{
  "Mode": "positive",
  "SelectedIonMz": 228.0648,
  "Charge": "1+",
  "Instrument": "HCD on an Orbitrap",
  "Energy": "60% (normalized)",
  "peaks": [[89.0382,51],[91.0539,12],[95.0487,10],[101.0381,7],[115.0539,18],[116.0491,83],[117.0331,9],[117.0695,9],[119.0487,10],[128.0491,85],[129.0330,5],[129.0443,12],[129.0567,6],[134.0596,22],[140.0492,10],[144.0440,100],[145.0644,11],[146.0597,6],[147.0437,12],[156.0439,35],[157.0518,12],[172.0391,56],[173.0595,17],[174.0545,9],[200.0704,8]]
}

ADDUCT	[M+H-H2O]+
FRAGMENTS	172.0391 C10H6NO2+, 157.0518 C10H7NO+, 156.0439 C10H6NO+, 144.0440 C9H6NO+, 140.0492 C10H6N+, 128.0491 C9H6N+, 91.0539 C7H7+, 89.0382 C7H5+
FORMULA	C13H11NO4
RDBE	9
SMILES	O=C(O)c1c[nH]cc1-c1ccc2c(c1)OCCO2
